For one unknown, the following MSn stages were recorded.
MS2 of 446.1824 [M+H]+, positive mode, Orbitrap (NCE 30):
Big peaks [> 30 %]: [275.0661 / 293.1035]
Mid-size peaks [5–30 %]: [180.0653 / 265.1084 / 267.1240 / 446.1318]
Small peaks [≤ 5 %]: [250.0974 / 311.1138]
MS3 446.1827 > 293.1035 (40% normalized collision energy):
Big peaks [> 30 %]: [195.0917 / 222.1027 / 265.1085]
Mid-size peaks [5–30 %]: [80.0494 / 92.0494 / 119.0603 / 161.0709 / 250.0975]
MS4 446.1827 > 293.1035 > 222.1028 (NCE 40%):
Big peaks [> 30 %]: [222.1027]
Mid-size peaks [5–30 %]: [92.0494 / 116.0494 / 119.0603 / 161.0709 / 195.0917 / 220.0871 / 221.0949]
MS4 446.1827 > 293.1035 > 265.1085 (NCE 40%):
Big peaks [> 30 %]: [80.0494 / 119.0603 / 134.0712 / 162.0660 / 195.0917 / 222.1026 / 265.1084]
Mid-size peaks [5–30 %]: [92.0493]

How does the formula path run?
C24H24N5O4+ -(C8H11NO2)-> C16H13N4O2+ -(C2HNO2)-> C14H12N3+
C24H24N5O4+ -(C8H11NO2)-> C16H13N4O2+ -(CO)-> C15H13N4O+
Molecular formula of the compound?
C24H23N5O4
Please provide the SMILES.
COc1cc(NC(=O)N2CCc3c(nc4cc(-c5ccccc5)[nH]n4c3=O)C2)cc(OC)c1
